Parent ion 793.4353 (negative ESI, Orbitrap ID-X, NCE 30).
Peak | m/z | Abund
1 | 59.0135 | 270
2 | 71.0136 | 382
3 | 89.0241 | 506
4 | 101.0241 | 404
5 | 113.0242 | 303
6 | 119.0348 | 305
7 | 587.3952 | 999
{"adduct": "[M-H]-", "formula": "C42H66O14", "class": "Prenol lipids / Terpene glycosides", "np_class": "Terpenoids > Triterpenoids", "groups": "carboxylic acid; ester; alcohol; glycoside", "name": "Quinovic acid 3-O-(6-deoxy-beta-D-glucopyranoside) 28-O-beta-D-glucopyranosyl ester", "smiles": "CC1CCC2(C(=O)OC3OC(CO)C(O)C(O)C3O)CCC3(C(=O)O)C(=CCC4C5(C)CCC(OC6OC(C)C(O)C(O)C6O)C(C)(C)C5CCC43C)C2C1C", "main_family": "Rubiaceae"}
